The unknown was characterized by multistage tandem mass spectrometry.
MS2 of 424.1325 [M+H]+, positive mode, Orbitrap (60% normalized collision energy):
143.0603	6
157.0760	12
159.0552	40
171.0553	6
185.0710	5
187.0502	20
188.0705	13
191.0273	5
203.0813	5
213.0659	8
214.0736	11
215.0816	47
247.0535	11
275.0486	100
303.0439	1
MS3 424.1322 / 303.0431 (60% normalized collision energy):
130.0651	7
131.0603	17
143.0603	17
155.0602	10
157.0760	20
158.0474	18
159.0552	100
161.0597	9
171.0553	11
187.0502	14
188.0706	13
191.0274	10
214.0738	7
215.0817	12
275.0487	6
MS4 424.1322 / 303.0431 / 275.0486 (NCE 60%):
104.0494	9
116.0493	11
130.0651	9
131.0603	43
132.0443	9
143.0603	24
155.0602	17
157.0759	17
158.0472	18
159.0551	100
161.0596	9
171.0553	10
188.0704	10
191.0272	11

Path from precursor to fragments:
C22H22N3O4S+, minus C8H11N gives C14H11N2O4S+, minus CO gives C13H11N2O3S+
Determine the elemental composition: C22H21N3O4S. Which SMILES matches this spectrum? n1ccn(-c2ccc3c(c2)OCCO3)c(=O)c1SCC(=O)Nc1ccc(C)cc1C.
